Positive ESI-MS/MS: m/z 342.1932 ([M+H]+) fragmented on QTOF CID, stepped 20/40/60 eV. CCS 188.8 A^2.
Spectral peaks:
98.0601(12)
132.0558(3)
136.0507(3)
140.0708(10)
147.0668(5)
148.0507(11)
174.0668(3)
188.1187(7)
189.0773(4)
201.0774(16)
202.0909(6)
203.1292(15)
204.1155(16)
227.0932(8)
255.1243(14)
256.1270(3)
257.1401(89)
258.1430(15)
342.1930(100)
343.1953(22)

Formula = C18H23N5O2
Smiles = c1cc(N2CCCCC2)ncc1-c1noc(CCN2CCCC2=O)n1
Name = 1-(2-{3-[6-(piperidin-1-yl)pyridin-3-yl]-1,2,4-oxadiazol-5-yl}ethyl)pyrrolidin-2-one
